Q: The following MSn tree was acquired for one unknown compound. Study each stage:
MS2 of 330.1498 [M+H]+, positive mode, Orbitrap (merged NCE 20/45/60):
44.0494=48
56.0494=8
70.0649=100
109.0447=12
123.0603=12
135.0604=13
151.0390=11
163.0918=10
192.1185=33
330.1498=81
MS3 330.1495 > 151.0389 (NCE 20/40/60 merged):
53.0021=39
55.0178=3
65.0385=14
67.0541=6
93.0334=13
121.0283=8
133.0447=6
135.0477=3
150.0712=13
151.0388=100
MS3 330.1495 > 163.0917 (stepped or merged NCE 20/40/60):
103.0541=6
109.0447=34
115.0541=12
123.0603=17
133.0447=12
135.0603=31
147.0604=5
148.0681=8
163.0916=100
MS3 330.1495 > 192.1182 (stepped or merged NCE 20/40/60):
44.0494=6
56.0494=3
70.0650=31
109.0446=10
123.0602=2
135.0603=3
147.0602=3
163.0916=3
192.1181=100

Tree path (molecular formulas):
C19H21FNO3+ -(C11H14FN)-> C8H7O3+
C19H21FNO3+ -(C8H9NO3)-> C11H12F+
C19H21FNO3+ -(C7H6O3)-> C12H15FN+
State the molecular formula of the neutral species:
C19H20FNO3
Superclass/class:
Piperidines / Phenylpiperidines
Structure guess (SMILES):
Fc1ccc(C2CCNCC2COc2ccc3c(c2)OCO3)cc1
Can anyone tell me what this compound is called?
paroxetine
